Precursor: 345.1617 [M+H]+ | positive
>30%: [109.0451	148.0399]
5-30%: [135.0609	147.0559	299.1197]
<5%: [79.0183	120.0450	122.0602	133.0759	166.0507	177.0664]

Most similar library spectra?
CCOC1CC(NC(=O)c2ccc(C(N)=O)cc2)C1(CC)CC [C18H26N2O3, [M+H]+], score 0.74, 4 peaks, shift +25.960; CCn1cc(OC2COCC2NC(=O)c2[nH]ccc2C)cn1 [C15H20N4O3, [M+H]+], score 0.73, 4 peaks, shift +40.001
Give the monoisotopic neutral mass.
344.1536
Give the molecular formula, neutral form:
C19H21FN2O3
Annotate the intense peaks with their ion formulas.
299.1197 C17H16FN2O2+, 148.0399 C8H6NO2+, 109.0451 C7H6F+
Key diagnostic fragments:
109.0451 = fluorobenzyl
Report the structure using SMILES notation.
CCOC(=O)c1[nH]c(C)c(C(=O)N2CC(c3cccc(F)c3)C2)c1C
Instrument:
Bruker timsTOF Pro 2
Energy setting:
40 eV
CCS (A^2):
188.0
